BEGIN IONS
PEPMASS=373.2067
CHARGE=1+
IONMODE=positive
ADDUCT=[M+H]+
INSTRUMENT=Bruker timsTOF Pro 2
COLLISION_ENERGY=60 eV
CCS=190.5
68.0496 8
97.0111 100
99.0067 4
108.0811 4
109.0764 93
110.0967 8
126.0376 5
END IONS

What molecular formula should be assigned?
C20H28N4OS
Report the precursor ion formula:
C20H29N4OS+
Exercise: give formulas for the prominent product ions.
126.0376 C6H8NS+; 110.0967 C7H12N+; 109.0764 C6H9N2+; 108.0811 C7H10N+; 97.0111 C5H5S+; 68.0496 C4H6N+
Annotated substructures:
amide; tertiary amine; piperidine; thiophene; pyrazole
Any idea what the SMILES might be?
CC(=O)N(Cc1ccsc1)C1CC12CCN(Cc1c(C)n[nH]c1C)CC2
